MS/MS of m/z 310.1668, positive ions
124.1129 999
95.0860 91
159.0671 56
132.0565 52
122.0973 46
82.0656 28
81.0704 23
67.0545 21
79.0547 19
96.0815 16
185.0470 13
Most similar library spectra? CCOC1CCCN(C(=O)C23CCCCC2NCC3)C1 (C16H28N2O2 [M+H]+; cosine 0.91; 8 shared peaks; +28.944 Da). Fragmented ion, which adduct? [M+H]+. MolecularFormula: C17H19N5O. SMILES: c1cn2cncc2cc1-c1noc(C23CCCCC2NCC3)n1. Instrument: Bruker timsTOF Pro 2. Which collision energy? 40 eV. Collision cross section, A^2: 181.8.
